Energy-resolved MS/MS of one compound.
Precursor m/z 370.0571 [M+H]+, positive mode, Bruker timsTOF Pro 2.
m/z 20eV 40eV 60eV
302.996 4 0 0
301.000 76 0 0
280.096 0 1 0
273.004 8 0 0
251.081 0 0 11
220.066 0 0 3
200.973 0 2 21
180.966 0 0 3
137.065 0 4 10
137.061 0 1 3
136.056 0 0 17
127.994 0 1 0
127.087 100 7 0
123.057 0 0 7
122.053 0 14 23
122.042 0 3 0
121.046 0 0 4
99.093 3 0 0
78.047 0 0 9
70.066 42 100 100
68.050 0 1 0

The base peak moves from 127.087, C6H11N2O+, at the lowest energy to 70.066, C4H8N+, at the highest.
{"fragments": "301.000 C11H11BrFN2O2+, 200.973 C8H7BrF+, 137.065 C8H8FN+, 136.056 C8H7FN+, 127.087 C6H11N2O+, 122.053 C8H7F+, 70.066 C4H8N+", "formula": "C15H17BrFN3O2", "smiles": "O=C(NCCc1cc(Br)ccc1F)N1CC(=O)N(C2CC2)C1", "name": "N-[2-(5-bromo-2-fluorophenyl)ethyl]-3-cyclopropyl-4-oxoimidazolidine-1-carboxamide"}
